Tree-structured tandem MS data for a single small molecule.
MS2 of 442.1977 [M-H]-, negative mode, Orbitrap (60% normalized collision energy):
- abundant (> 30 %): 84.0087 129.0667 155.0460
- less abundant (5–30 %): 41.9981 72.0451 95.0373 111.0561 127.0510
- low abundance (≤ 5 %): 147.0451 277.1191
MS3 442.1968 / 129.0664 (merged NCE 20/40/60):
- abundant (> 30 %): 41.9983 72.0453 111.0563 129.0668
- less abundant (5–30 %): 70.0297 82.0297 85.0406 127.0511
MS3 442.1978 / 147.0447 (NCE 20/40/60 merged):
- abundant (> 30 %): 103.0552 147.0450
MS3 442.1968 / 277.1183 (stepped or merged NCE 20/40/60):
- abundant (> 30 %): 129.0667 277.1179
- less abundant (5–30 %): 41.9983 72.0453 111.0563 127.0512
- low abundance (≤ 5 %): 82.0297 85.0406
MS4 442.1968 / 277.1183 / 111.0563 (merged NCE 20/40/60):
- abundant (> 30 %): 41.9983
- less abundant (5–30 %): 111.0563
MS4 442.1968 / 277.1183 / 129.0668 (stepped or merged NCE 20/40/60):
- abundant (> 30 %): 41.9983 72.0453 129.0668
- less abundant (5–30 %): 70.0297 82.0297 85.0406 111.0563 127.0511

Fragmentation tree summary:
C23H28N3O6-, minus C18H19NO4 gives C5H9N2O2-
C23H28N3O6-, minus C14H21N3O4 gives C9H7O2-
C23H28N3O6-, minus C9H11NO2 gives C14H17N2O4-, minus C9H10O3 gives C5H7N2O-
C23H28N3O6-, minus C9H11NO2 gives C14H17N2O4-, minus C9H8O2 gives C5H9N2O2-
Suggest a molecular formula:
C23H29N3O6
Which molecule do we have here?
VHL Ligand 8
Enter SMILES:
Cc1cc(C(C(=O)N2CC(O)CC2C(=O)NC(CC(=O)O)c2ccccc2)C(C)C)on1
